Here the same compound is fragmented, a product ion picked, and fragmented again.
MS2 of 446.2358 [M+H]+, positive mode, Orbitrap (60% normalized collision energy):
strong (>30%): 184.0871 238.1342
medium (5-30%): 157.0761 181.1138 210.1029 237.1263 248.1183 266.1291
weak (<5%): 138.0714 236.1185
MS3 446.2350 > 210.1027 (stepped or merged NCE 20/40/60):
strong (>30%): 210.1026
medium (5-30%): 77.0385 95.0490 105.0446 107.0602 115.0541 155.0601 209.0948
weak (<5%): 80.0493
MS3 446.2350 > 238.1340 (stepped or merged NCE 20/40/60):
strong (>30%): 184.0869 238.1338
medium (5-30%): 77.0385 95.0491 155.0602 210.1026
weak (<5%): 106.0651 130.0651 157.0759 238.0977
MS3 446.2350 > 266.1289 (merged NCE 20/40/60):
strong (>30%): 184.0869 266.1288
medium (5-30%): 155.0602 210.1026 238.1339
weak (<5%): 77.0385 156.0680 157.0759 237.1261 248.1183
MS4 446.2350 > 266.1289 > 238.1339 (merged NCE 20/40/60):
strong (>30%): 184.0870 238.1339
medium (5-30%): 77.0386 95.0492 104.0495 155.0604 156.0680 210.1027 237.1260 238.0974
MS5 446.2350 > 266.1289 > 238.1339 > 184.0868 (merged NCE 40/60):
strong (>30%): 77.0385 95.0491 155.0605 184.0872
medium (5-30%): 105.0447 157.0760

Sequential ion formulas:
C26H29FN5O+ -(C13H17FN2O)-> C13H12N3+
C26H29FN5O+ -(C11H13FN2O)-> C15H16N3+
C26H29FN5O+ -(C10H13FN2)-> C16H16N3O+ -(CO)-> C15H16N3+ -(C4H6)-> C11H10N3+
{"formula": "C26H28FN5O", "smiles": "C1CC(C(=O)N2CCN(c3ccccc3F)CC2)CCN1c1ccc(-c2ccccc2)nn1"}
